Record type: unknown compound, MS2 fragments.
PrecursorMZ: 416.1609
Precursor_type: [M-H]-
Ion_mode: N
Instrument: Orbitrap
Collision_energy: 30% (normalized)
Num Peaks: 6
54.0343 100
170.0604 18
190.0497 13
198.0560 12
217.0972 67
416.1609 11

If [M-H]- is correct, the neutral compound is 416.1609 + 1.0073 = 417.1682 Da.
Within 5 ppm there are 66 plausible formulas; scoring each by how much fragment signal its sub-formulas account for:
C16H27N5O6S -0.1 ppm, 100%
C19H24ClN7O2 +0.4 ppm, 100%
C24H23N3O4 -1.6 ppm, 100%
Tie-break: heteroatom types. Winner C24H23N3O4 (-1.6 ppm, RDBE 15); runner-up C16H27N5O6S needs more element kinds.
MS2 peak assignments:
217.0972 C12H13N2O2-, loss of C12H9NO2
198.0560 C12H8NO2-, loss of C12H14N2O2
170.0604 C11H8NO-, loss of C13H14N2O3
The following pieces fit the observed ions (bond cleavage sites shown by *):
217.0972 *c1cc(-c2cc(OC)ccc2OC)nn1C
198.0560 *C(=O)NCc1ccc(-c2ccoc2)cc1
170.0604 *NCc1ccc(-c2ccoc2)cc1
Answer: C24H23N3O4, COc1ccc(OC)c(-c2cc(C(=O)NCc3ccc(-c4ccoc4)cc3)n(C)n2)c1
